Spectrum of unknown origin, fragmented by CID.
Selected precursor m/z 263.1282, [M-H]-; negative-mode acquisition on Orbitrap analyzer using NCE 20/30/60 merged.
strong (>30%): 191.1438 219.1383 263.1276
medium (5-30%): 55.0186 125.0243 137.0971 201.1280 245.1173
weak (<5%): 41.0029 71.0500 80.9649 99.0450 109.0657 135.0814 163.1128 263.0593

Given [M-H]-, one obtains M = 263.1282 + 1.0073 = 264.1355 Da.
Only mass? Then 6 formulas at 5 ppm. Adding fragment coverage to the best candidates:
C10H21ClN4O2 +0.7 ppm, 49%
C9H21N4O3P +1.3 ppm, 59%
C13H22F2OS -1.8 ppm, 63%
C15H20O4 -2.6 ppm, 99%
C8H17FN6O3 +3.3 ppm, 28%
The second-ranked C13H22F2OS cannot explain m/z 219.1383, whereas C15H20O4 assigns it as C14H19O2-.
Top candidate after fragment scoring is C15H20O4 at -2.6 ppm with RDBE 6.
Given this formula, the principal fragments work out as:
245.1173 C15H17O3-, loss of water (H2O)
219.1383 C14H19O2-, loss of carbon dioxide (CO2)
201.1280 C14H17O-, loss of CH2O3
191.1438 C13H19O-, loss of C2O3
Annotated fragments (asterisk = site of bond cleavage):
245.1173 *C12CC(C)=CCCC(C)C(=O)CC1=C(C)C(=O)O2
219.1383 *C(C)=C1CC(=O)C(C)CCC=C(C)CC1(*)O
What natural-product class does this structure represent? Terpenoids / Sesquiterpenoids / Germacrane sesquiterpenoids
Organism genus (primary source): Curcuma
Thus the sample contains (9E)-11a-hydroxy-3,6,10-trimethyl-6,7,8,11-tetrahydro-4H-cyclodeca[b]furan-2,5-dione (C15H20O4), drawn as CC1=CCCC(C)C(=O)CC2=C(C)C(=O)OC2(O)C1.
